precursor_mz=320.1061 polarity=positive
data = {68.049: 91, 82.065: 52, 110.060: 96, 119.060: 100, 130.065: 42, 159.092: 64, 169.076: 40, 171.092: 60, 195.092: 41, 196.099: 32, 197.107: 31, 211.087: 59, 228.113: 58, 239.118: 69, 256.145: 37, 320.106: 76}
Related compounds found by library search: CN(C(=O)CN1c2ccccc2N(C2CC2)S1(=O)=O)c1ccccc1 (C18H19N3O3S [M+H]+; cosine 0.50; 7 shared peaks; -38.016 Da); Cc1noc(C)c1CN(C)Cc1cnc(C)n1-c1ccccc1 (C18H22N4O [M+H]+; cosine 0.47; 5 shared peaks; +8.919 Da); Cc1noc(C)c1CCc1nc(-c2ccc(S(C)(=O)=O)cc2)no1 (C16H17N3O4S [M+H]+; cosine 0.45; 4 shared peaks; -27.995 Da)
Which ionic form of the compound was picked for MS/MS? [M+H]+
Which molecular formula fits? C15H17N3O3S
Interpreted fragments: 239.118 C15H15N2O+; 228.113 C13H14N3O+; 211.087 C13H11N2O+; 171.092 C11H11N2+; 159.092 C10H11N2+; 110.060 C6H8NO+; 82.065 C5H8N+; 68.049 C4H6N+
Structure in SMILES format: Cc1noc(C)c1CN1c2ccccc2N(C2CC2)S1(=O)=O
MS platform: Orbitrap ID-X
Which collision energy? merged NCE 20/30/60
